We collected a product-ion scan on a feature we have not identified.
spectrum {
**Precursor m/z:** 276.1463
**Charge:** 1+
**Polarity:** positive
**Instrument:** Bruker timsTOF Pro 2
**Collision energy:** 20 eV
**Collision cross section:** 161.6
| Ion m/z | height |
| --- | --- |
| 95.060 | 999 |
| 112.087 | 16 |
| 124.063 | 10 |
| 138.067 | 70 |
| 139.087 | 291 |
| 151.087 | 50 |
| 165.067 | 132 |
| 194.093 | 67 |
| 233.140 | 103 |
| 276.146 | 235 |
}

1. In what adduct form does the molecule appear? [M+H]+
2. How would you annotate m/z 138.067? C6H8N3O+
3. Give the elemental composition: C13H17N5O2
4. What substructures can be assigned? methoxy; urea; pyridine; pyrazole
5. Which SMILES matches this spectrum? c1(CNC(=O)Nc2nc(C)ccc2OC)ccnn1C
6. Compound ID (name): 1-(3-methoxy-6-methylpyridin-2-yl)-3-[(1-methyl-1H-pyrazol-5-yl)methyl]urea
